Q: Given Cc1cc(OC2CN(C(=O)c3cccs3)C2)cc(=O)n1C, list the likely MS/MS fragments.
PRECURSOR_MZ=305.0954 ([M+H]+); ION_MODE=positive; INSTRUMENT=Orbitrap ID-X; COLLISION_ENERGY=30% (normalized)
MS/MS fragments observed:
110.990 ... 999; 123.026 ... 21; 124.022 ... 32; 136.022 ... 32; 140.071 ... 78; 152.071 ... 152; 166.032 ... 302; 178.086 ... 111; 250.053 ... 41; 305.096 ... 49
